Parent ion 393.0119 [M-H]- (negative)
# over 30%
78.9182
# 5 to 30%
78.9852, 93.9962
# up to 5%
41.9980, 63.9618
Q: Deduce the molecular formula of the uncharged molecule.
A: C13H19BrN2O5S
Q: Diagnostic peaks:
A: 78.9182 = bromide; 41.9980 = cyanate
Q: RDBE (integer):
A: 5
Q: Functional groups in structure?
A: amide; methoxy; sulfonamide; piperidine; furan; aryl bromide
Q: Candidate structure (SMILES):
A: COC1(CNC(=O)c2ccc(Br)o2)CCN(S(C)(=O)=O)CC1
Q: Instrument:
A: Orbitrap ID-X
Q: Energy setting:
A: 60% (normalized)
